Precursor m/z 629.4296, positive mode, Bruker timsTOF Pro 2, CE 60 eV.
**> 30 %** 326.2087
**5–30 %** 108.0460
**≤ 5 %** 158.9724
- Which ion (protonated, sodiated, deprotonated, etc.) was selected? [2M+Na]+
- From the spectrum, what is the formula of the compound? C19H29NO2
- Precursor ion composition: C38H58N2NaO4+
- Which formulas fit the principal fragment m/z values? 326.2087 C19H29NNaO2+, 108.0460 C6H6NO+
- Molecular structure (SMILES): CC(C)(C)c1ccc(CCC(=O)NC2CCCC2CO)cc1
